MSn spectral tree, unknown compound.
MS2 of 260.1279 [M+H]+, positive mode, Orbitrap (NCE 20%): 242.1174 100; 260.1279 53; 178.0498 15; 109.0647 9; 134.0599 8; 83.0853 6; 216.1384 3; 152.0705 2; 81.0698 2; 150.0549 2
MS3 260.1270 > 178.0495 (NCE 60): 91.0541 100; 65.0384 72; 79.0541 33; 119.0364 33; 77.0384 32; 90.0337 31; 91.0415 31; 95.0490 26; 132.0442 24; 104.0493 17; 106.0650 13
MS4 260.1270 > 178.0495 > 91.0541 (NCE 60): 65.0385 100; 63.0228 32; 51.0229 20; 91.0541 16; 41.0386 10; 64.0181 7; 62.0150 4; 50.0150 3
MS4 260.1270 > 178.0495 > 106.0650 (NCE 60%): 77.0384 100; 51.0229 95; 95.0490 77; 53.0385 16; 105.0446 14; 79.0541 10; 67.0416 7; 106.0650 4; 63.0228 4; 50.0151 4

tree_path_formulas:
C15H18NO3+ -(C6H10)-> C9H8NO3+ -(C2HNO3)-> C7H7+
C15H18NO3+ -(C6H10)-> C9H8NO3+ -(C2O3)-> C7H8N+
{"formula": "C15H17NO3", "smiles": "c1(C)ccc(NC(=O)C2C3CCCC32)cc1C(=O)O"}
